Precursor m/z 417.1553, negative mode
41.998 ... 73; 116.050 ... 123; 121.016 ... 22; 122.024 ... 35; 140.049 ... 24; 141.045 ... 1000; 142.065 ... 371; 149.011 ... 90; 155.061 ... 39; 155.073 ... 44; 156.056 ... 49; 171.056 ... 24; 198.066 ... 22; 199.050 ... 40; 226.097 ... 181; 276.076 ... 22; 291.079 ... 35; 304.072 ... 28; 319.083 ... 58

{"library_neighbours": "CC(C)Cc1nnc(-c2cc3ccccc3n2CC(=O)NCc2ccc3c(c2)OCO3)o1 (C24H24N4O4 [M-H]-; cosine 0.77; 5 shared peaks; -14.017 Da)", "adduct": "[M-H]-", "formula": "C23H22N4O4", "fragments": "226.097 C13H12N3O-; 142.065 C10H8N-; 141.045 C9H5N2-; 116.050 C8H6N-; 41.998 CNO-", "smiles": "CCCc1nnc(-c2cc3ccccc3n2CC(=O)Nc2ccc3c(c2)OCCO3)o1", "instrument": "Orbitrap ID-X", "collision_energy": "NCE 60"}
